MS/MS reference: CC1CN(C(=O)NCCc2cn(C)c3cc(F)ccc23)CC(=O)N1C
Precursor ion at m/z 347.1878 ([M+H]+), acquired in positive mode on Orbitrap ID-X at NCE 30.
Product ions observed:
strong (>30%): 176.087 129.102
medium (5-30%): 101.107 137.034 347.188 165.066 106.065 190.061 219.093 58.065 127.086
weak (<5%): 72.080
